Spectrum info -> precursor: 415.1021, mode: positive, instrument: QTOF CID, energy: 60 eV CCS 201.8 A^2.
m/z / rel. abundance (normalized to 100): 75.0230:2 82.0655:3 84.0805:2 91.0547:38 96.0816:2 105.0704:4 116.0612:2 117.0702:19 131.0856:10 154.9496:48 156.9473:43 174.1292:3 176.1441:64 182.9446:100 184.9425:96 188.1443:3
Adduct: [M+H]+
Neutral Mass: 414.0943
Formula: C21H23BrN2O2
Groups: amide; benzene ring; piperidine; aryl bromide
Smiles: O=C(NCC(=O)N1CCC(Cc2ccccc2)CC1)c1ccc(Br)cc1
